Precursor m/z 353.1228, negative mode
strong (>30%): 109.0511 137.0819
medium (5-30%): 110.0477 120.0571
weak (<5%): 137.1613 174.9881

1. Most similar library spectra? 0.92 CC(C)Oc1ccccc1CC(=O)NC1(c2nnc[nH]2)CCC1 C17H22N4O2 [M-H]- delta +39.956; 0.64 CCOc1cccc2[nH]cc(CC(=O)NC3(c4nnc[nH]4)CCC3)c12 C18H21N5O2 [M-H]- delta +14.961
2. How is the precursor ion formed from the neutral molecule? [M-H]-
3. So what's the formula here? C16H17F3N4O2
4. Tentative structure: O=C(Cc1cccc(OCC(F)(F)F)c1)NC1(c2nnc[nH]2)CCC1
5. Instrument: Bruker timsTOF Pro 2
6. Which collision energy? 40 eV
7. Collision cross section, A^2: 184.6
